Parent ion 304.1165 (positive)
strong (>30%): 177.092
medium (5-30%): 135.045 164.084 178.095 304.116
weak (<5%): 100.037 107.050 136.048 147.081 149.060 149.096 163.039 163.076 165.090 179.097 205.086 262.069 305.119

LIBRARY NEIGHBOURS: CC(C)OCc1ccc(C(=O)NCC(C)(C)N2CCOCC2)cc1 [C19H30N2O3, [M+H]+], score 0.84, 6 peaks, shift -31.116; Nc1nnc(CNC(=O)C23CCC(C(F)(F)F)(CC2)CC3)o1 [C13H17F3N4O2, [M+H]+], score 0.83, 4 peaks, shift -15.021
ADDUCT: [M+H]+
CANDIDATE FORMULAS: C17H18FNOS (-0.3 ppm), C14H16F3NO3 (+3.3 ppm), C9H23ClN3O4P (-7.4 ppm), C17H13N5O (-9.2 ppm); 42 CHNOPSFCl formulas within 10 ppm
FORMULA: C14H16F3NO3
SMILES: CC1(C)Cc2cccc(OCC(=O)NCC(F)(F)F)c2O1
INSTRUMENT: Bruker timsTOF Pro 2
COLLISION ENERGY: 20 eV
CCS: 165.0
